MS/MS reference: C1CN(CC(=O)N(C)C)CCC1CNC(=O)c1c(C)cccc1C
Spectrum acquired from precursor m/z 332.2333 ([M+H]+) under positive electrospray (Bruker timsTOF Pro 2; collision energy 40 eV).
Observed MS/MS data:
105.0703 135 C8H9+
133.0654 999 C9H9O+
259.1811 65 C16H23N2O+
